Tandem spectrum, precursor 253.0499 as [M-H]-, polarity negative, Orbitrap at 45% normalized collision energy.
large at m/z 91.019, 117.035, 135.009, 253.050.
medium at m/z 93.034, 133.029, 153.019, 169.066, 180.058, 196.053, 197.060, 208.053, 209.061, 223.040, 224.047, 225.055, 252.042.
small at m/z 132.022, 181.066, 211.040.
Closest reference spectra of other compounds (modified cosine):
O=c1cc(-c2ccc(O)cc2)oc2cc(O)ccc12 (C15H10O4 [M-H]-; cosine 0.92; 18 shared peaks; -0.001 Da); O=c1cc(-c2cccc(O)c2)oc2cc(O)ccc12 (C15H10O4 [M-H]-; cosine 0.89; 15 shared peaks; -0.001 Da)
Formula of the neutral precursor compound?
C15H10O4
Chemical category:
Phenylpropanoids and polyketides / Aurone flavonoids
Identify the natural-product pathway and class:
Shikimates and Phenylpropanoids / Flavonoids / Aurones
Output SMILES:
O1C(=Cc2ccc(O)cc2)C(=O)c2ccc(O)cc21
Proper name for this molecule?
Hispidol
Literature-reported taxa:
Retama raetam, Glycine max
